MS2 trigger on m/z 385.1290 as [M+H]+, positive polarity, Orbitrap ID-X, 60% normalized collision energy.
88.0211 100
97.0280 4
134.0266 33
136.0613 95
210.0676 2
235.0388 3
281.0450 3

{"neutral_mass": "384.1216", "candidate_formulas": "C14H20N6O5S (+0.4 ppm), C20H18F2N4S (-0.8 ppm), C8H18F5N8O2P (+1.8 ppm); 68 CHNOPSFCl formulas within 5 ppm", "formula": "C14H20N6O5S", "fragments": "136.0613 C5H6N5+; 134.0266 C4H8NO2S+; 88.0211 C3H6NS+", "diagnostic_ions": "136.0613 = protonated adenine", "class": "5-deoxy-5-thionucleosides", "np_class": "Carbohydrates > Nucleosides", "smiles": "Nc1ncnc2c1ncn2C1OC(CSCCC(N)C(=O)O)C(O)C1O", "name": "S-adenosylhomocysteine"}
